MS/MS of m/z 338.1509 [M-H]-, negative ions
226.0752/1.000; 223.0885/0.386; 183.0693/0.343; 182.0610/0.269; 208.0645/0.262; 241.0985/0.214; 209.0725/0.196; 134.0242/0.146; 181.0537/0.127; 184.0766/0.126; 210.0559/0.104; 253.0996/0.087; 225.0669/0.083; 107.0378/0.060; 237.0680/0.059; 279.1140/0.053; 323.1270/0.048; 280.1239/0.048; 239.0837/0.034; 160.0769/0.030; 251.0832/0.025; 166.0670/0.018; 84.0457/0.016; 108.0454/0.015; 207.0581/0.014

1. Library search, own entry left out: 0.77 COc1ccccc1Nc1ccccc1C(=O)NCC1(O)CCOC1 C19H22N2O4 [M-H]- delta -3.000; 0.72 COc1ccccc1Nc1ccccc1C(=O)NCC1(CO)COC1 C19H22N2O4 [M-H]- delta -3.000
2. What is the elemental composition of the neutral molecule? C19H21N3O3
3. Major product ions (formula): 241.0985 C14H13N2O2-, 226.0752 C13H10N2O2-, 223.0885 C14H11N2O-, 209.0725 C13H9N2O-, 208.0645 C13H8N2O-, 183.0693 C12H9NO-, 182.0610 C12H8NO-, 181.0537 C12H7NO-
4. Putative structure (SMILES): COc1ccccc1Nc1ccccc1C(=O)N1CCC(C(N)=O)C1
5. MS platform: Bruker timsTOF Pro 2
6. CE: 40 eV
7. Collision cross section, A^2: 178.7
